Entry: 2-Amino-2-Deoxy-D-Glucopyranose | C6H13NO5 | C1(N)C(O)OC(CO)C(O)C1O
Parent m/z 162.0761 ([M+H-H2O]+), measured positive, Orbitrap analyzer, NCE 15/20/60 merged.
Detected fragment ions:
m/z	int
42.0338	9
44.0494	51
56.0494	18
60.0442	46
65.9933	7
69.0333	8
72.0442	100
81.0168	12
84.0442	39
85.0282	23
96.0442	6
98.0599	9
126.0549	11
144.0656	23
162.0763	60
